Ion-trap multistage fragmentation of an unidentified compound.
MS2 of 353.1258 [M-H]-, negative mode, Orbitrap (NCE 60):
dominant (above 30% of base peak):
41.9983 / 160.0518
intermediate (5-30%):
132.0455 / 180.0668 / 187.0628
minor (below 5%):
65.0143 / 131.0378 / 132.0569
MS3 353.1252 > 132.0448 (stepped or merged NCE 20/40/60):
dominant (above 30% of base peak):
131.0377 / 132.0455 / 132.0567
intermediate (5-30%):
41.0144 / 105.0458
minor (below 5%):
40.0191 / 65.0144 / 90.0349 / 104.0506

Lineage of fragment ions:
C18H17N4O4- -(C10H11N3O3)-> C8H6NO-
Formula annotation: C18H18N4O4
Molecular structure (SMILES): COc1cc(OC)cc(C(=O)N2CCc3nc4cc[nH]n4c(=O)c3C2)c1
Proposed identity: 7-(3,5-dimethoxybenzoyl)-5,6,7,8-tetrahydropyrazolo[1,5-a]pyrido[4,3-d]pyrimidin-9(1H)-one
